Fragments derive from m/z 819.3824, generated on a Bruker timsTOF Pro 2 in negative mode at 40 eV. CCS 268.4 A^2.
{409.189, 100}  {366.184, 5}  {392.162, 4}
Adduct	[2M-H]-
Neutral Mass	410.1954
Formula	C22H26N4O4
Precursor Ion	C44H51N8O8-
Smiles	CCC1Oc2cc(C(C)NC(=O)NCc3ccc(CC(N)=O)cc3)ccc2NC1=O
